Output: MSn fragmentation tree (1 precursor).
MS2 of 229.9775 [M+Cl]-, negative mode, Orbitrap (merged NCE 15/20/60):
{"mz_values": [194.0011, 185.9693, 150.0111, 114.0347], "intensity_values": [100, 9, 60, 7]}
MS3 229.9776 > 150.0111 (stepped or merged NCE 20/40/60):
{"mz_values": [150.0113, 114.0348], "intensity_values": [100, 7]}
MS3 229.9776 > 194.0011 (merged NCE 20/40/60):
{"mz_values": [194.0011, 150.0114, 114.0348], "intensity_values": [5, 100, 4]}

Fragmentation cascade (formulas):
C9H6Cl2NO2- -(CHClO2)-> C8H5ClN-
C9H6Cl2NO2- -(ClH)-> C9H5ClNO2-
State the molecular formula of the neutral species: C9H6ClNO2. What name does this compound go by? 5-Chloroindole-2-carboxylic acid. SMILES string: O=C(O)c1cc2cc(Cl)ccc2[nH]1.
